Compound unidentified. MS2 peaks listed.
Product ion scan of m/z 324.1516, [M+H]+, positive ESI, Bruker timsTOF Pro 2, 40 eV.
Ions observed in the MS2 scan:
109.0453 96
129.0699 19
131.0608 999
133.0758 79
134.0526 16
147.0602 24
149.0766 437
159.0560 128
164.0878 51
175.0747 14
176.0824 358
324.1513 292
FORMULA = C19H18FN3O
SMILES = O=C(Cc1c[nH]c2ncccc12)NC1CCCc2ccc(F)cc21
